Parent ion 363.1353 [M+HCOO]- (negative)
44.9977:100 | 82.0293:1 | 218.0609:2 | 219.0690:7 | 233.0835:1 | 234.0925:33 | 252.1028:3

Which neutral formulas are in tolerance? C20H18N2O2 (+0.8 ppm), C13H18N8S (-1.3 ppm), C17H22ClF3 (+2.8 ppm), C9H21ClF2N6O2 (-3.6 ppm), C18H23O3P (-4.4 ppm); 24 CHNOPSFCl formulas within 5 ppm
State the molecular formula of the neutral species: C20H18N2O2
Which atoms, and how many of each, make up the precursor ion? C21H19N2O4-
Peak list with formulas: 234.0925 C16H12NO-, 219.0690 C15H9NO-
Degree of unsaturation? 13
Elucidated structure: COc1cccc(-c2cc(C(=O)NC3CC3)c3ccccc3n2)c1
Compound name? N-cyclopropyl-2-(3-methoxyphenyl)quinoline-4-carboxamide
Which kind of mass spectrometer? Orbitrap ID-X
Energy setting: NCE 60%
